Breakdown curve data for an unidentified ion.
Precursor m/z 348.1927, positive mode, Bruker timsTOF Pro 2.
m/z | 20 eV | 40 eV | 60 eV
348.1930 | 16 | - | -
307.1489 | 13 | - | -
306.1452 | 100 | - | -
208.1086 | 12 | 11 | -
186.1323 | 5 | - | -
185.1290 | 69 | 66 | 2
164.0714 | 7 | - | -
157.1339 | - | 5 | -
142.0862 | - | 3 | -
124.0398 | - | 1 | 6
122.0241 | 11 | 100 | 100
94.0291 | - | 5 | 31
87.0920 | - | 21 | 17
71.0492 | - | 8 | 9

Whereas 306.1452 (C15H20N3O4+) is the most intense fragment under gentle conditions, 122.0241 (C6H4NO2+) prevails under harsh ones.
Adduct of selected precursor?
[M+H]+
What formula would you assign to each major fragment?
306.1452 C15H20N3O4+, 208.1086 C10H14N3O2+, 185.1290 C9H17N2O2+, 122.0241 C6H4NO2+, 94.0291 C5H4NO+, 87.0920 C4H11N2+
Candidate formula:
C18H25N3O4
Write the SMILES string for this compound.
CC(C)Oc1ccc(C(=O)N2CCN(C(=O)C3CCCO3)CC2)cn1
